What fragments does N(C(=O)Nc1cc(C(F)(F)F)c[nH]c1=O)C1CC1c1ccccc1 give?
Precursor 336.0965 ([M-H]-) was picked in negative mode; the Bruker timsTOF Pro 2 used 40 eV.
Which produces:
135.000 = 4, 157.022 = 70 (C6H3F2N2O-), 177.028 = 100 (C6H4F3N2O-), 183.001 = 18 (C7HF2N2O2-), 203.007 = 66 (C7H2F3N2O2-)
CCS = 178.4
